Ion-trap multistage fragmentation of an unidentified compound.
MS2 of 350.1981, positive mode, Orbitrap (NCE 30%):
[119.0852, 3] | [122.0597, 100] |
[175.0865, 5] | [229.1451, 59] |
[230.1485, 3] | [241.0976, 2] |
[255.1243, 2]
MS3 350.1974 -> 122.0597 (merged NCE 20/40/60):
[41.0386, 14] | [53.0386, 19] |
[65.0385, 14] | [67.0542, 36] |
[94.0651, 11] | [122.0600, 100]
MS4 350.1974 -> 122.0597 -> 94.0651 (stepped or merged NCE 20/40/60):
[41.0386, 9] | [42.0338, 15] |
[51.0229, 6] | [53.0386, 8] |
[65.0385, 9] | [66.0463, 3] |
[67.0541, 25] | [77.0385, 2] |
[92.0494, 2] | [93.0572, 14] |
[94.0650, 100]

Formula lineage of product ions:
C20H24N5O+ -(C13H16N4)-> C7H8NO+ -(CO)-> C6H8N+
ADDUCT	[M+H]+
FORMULA	C20H23N5O
SMILES	c1(C(=O)N2CCC(c3nc(-c4ccccc4)n[nH]3)CC2)cc(C)[nH]c1C
